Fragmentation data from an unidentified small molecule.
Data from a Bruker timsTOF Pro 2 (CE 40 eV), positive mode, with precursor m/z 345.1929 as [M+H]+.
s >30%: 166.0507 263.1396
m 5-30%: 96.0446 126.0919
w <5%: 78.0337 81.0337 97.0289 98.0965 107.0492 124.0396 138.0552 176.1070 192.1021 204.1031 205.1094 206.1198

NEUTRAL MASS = 344.1848
PRECURSOR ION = C18H25N4O3+
FRAGMENTS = 263.1396 C14H19N2O3+, 166.0507 C8H8NO3+, 126.0919 C7H12NO+, 96.0446 C5H6NO+
FORMULA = C18H24N4O3
RDBE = 9
GROUPS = amide, piperidine, furan, pyrazole
SMILES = CC(=O)NCc1ccc(C(=O)N2CCCCC2Cn2cc(C)cn2)o1
NAME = N-[(5-{2-[(4-methyl-1H-pyrazol-1-yl)methyl]piperidine-1-carbonyl}furan-2-yl)methyl]acetamide
